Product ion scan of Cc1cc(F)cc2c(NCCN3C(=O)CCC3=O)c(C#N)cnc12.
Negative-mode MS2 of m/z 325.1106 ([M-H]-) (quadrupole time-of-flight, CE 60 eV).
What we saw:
98.025; 999 C4H4NO2- | 173.052; 68 C10H6FN2- | 199.052; 62 | 200.059; 46
CCS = 180.3
